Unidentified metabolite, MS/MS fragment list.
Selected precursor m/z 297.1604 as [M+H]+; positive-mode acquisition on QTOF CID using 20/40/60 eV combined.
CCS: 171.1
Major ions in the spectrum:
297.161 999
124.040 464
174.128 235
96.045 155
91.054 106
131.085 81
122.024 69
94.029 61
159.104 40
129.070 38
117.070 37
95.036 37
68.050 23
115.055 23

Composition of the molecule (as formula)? C18H20N2O2
Write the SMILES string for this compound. c1ccccc1C1(C)CCCN(C(=O)c2cncc(O)c2)C1
